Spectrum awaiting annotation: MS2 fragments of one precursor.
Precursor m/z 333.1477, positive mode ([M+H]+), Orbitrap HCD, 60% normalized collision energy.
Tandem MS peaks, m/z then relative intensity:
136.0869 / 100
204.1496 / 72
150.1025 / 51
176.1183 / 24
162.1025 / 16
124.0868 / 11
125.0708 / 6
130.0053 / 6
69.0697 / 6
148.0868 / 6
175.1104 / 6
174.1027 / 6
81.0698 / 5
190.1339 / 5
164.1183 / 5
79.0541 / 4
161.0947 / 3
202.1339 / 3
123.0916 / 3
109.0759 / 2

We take [M+H]+, so the intact neutral weighs 333.1477 - 1.0073 = 332.1404 Da.
Taking C17H21ClN4O from the 30 candidates at 5 ppm (+0.1 ppm error, RDBE 9).
The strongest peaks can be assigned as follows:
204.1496 C12H18N3+, loss of C5H4ClNO
176.1183 C10H14N3+, loss of C7H8ClNO
162.1025 C9H12N3+, loss of C8H10ClNO
150.1025 C8H12N3+, loss of C9H10ClNO
136.0869 C7H10N3+, loss of C10H12ClNO
For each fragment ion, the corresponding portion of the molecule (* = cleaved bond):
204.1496 *CC1CCN(c2ncc(CC)cn2)CC1
With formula C17H21ClN4O, the structure that explains the spectrum is CCc1cnc(N2CCC(COc3ccncc3Cl)CC2)nc1.
